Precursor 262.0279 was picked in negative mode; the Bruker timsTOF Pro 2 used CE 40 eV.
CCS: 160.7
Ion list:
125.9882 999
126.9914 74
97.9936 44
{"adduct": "[M-H]-", "neutral_mass": "263.0349", "candidate_formulas": "C13H10ClNO3 (+1.0 ppm), C10H11ClFNO4 (-3.4 ppm), C8H11Cl2N5O (+4.2 ppm), C7H15Cl2NO5 (+9.3 ppm); 36 CHNOPSFCl formulas within 10 ppm", "formula": "C13H10ClNO3", "smiles": "O(Cc1ccccn1)C(=O)c1ccc(O)c(Cl)c1", "name": "(pyridin-2-yl)methyl 3-chloro-4-hydroxybenzoate"}
